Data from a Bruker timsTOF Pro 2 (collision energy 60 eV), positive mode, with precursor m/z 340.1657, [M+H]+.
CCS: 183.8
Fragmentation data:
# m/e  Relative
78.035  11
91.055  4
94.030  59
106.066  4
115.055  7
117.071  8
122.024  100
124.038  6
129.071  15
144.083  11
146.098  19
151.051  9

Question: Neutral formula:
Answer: C19H21N3O3
Question: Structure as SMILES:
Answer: CCOc1ccc(C(=O)N2CCC(C(N)=O)(c3ccccc3)C2)cn1
